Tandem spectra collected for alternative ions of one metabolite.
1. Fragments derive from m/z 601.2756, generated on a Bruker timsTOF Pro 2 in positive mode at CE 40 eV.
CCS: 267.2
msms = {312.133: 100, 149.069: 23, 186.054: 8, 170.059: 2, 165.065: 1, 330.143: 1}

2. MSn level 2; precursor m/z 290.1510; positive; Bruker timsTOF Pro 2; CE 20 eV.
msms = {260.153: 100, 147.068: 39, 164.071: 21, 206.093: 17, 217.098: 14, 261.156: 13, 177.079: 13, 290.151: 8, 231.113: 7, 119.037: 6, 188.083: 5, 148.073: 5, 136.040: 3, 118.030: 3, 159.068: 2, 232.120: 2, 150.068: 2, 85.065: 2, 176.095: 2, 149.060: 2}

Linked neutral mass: 289.1432 from 601.2756 as [2M+Na]+, 289.1437 from 290.1510 as [M+H]+
- Formula: C15H19N3O3
- Fragment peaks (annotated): from the [M+H]+ precursor, 206.093 C10H12N3O2+; 188.083 C10H10N3O+
- 2D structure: CCOc1ccc(-c2nonc2NC(=O)CC(C)C)cc1
